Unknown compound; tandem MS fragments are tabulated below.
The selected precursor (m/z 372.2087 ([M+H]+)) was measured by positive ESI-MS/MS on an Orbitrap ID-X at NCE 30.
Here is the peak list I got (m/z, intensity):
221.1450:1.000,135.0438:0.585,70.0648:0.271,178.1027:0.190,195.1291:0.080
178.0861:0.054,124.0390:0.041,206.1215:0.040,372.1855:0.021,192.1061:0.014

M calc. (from [M+H]+): 372.2087 - 1.0073 = 371.2014 Da
formula_candidates=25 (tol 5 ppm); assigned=C21H26FN3O2; error=+1.4 ppm; rdbe=10
Assign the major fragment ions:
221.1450 C13H18FN2+, loss of C8H9NO2
206.1215 C12H15FN2+, loss of C9H12NO2
195.1291 C11H16FN2+, loss of C10H11NO2
178.1027 C11H13FN+, loss of C10H14N2O2
178.0861 C10H12NO2+, loss of C11H15FN2
135.0438 C8H7O2+, loss of C13H20FN3; methylenedioxybenzyl or methoxybenzoyl
70.0648 C4H8N+, loss of C17H19FN2O2
Bond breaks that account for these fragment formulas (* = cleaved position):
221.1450 *C(C)c1cc(F)ccc1N1CCN(C)CC1
195.1291 *c1cc(F)ccc1N1CCN(C)CC1
178.0861 *C(C)NC(=O)c1ccccc1OC
135.0438 *C(=O)c1ccccc1OC
Conclusion: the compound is COc1ccccc1C(=O)NC(C)c1cc(F)ccc1N1CCN(C)CC1, formula C21H26FN3O2.
Positional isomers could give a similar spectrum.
